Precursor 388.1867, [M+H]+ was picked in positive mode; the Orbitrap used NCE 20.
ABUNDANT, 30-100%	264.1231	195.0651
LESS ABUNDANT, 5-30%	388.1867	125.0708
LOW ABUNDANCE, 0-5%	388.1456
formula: C20H25N3O5
fragments: 264.1231 C14H18NO4+; 195.0651 C10H11O4+; 125.0708 C6H9N2O+
rdbe: 10
smiles: COc1ccc(C(=O)N2CCC(Oc3cc(C)nc(C)n3)C2)c(OC)c1OC
